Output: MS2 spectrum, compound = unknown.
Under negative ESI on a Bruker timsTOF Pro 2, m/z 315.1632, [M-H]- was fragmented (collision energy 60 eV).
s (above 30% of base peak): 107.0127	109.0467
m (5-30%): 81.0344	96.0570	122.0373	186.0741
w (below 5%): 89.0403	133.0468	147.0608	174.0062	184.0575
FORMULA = C17H21FN4O
NAME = 4-(4-fluoro-2-methylphenyl)-N-(1-methyl-1H-pyrazol-5-yl)piperidine-1-carboxamide
SMILES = c1(NC(=O)N2CCC(c3ccc(F)cc3C)CC2)ccnn1C
